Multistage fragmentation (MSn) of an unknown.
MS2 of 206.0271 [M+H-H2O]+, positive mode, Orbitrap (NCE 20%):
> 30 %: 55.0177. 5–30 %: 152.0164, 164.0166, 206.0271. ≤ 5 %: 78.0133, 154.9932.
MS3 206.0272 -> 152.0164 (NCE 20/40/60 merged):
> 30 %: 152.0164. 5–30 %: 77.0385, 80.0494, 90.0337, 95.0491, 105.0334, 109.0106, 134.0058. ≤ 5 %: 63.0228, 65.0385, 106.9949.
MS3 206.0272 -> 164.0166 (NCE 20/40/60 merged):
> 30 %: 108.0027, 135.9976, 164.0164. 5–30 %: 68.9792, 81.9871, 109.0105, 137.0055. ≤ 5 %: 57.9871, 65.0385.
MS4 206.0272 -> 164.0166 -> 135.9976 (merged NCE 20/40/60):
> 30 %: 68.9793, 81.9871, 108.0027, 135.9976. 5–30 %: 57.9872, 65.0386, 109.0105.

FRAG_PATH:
C10H8NO2S+ -(C3H2O)-> C7H6NOS+
C10H8NO2S+ -(C2H2O)-> C8H6NOS+ -(CH2N)-> C7H4OS+
- What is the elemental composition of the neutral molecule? C10H9NO3S
- SMILES: O=C(O)CCn1sc2ccccc2c1=O
